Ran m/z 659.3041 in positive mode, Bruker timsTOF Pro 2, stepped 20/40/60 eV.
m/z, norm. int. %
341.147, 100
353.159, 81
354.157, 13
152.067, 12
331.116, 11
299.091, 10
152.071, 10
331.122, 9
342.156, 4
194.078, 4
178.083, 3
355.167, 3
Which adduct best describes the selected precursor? [2M+Na]+. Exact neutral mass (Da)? 318.1580. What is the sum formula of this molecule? C17H22N2O4. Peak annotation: 341.147 C17H22N2NaO4+, 194.078 C8H13NNaO3+, 152.071 C8H10NO2+. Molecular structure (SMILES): CC(C)Oc1cccnc1C(=O)N1CCC2(CC1)CC2C(=O)O.
